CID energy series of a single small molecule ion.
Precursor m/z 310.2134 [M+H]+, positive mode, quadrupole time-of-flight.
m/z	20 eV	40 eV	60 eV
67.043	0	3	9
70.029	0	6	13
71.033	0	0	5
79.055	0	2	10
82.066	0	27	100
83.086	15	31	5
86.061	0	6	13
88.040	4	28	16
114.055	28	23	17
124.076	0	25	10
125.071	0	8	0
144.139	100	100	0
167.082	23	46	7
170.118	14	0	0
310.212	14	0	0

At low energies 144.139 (C8H18NO+) dominates the spectrum; 82.066 (C5H8N+) does so at high energies.
{"fragments": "170.118 C9H16NO2+, 167.082 C8H11N2O2+, 144.139 C8H18NO+, 124.076 C7H10NO+, 114.055 C5H8NO2+, 88.040 C3H6NO2+, 86.061 C4H8NO+, 83.086 C6H11+", "formula": "C16H27N3O3", "name": "N-[2-(3,5-dimethyl-1,2-oxazol-4-yl)ethyl]-3-(2-methylpropyl)morpholine-4-carboxamide", "smiles": "Cc1noc(C)c1CCNC(=O)N1CCOCC1CC(C)C"}
